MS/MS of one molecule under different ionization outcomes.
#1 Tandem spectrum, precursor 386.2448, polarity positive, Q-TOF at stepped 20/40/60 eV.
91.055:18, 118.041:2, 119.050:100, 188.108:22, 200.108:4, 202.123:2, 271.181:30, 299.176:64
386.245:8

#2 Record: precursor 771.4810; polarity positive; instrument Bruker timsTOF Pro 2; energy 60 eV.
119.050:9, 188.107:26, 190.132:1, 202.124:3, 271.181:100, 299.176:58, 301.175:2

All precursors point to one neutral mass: 385.2375 from 386.2448 as [M+H]+, 385.2369 from 771.4810 as [2M+H]+.
Best-fit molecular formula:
C22H31N3O3
What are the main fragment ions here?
from the [2M+H]+ precursor, 299.176 C18H23N2O2+, 271.181 C17H23N2O+, 188.107 C12H14NO+, 119.050 C8H7O+
Which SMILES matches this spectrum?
O=C(C1CCCCN1C(=O)c1cccc(CN2CCCC2)c1)N1CCOCC1
